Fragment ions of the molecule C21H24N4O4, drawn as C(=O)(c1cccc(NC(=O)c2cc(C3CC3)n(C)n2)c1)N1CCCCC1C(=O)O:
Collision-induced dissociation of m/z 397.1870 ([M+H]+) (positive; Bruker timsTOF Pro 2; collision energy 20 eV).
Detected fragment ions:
strong [>30%]	268.1089 [C15H14N3O2+]
medium [5-30%]	231.1136 [C13H15N2O2+], 351.1822 [C20H23N4O2+], 397.1881 [C21H25N4O4+]
weak [<5%]	149.0713 [C8H9N2O+], 203.1184 [C12H15N2O+]
CCS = 205.3
